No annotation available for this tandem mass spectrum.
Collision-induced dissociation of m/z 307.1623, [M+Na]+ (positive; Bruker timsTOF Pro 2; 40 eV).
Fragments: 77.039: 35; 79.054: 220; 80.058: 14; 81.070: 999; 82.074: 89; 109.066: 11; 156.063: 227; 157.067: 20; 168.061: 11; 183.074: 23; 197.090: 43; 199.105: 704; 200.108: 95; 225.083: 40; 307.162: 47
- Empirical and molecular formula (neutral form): C14H24N2O4
- Annotated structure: CC(C)CN(CC(N)=O)C(=O)C1CCCC(C(=O)O)C1
